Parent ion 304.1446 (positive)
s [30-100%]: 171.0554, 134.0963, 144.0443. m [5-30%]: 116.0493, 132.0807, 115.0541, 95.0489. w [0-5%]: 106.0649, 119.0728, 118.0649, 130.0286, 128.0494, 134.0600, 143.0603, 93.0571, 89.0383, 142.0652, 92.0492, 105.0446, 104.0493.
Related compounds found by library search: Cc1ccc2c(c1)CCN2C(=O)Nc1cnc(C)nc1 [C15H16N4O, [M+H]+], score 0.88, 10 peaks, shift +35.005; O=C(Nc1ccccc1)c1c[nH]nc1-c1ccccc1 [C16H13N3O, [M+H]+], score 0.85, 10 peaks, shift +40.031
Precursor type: [M+H]+
Chemical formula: C19H17N3O
Ion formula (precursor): C19H18N3O+
Annotate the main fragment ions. 171.0554 C10H7N2O+, 144.0443 C9H6NO+, 134.0963 C9H12N+, 132.0807 C9H10N+, 116.0493 C8H6N+
Annotation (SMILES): CC1CN(C(=O)c2cn[nH]c2-c2ccccc2)c2ccccc21
Instrument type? Orbitrap ID-X
Energy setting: NCE 60
